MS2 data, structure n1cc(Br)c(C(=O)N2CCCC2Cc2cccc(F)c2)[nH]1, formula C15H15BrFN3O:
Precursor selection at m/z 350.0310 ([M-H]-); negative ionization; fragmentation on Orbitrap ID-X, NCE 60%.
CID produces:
mz_array = np.array([78.918,65.014,144.940,117.929,64.006])
intensity_array = np.array([1000,661,596,446,24])
assignment = ["Br-","C3HN2-","C3H2BrN2-","","C3N2-"]
